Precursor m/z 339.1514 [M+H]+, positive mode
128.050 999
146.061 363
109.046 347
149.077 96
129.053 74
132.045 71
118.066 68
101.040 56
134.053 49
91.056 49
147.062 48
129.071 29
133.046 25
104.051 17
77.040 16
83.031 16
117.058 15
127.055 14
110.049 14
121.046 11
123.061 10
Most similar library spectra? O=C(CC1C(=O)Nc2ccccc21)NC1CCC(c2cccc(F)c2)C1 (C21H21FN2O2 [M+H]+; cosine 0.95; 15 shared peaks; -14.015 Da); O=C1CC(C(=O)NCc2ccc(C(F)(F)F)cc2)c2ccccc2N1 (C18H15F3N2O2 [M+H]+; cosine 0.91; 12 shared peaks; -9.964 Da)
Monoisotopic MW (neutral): 338.1431
Proposed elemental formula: C20H19FN2O2
Fragment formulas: 149.077 C10H10F+; 134.053 C9H7F+; 109.046 C7H6F+
Degrees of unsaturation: 12
Canonical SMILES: N1(C(=O)CC2C(=O)Nc3ccccc32)CCCC1c1ccc(F)cc1
Instrument: Bruker timsTOF Pro 2
Energy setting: 60 eV
Collision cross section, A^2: 175.2
